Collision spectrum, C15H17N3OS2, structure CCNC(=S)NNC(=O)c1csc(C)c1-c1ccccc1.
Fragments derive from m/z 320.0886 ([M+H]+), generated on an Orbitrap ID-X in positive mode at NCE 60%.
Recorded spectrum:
(44.9794 0.40)
(59.0240 0.04)
(128.0622 0.05)
(129.0699 0.70)
(141.0700 0.04)
(142.0778 0.12)
(147.0264 0.08)
(154.0652 0.02)
(160.0343 0.04)
(168.0572 0.02)
(171.0266 0.06)
(172.0344 0.08)
(173.0421 1.00)
(175.0578 0.33)
(183.0264 0.03)
(201.0370 0.31)
(216.0482 0.05)
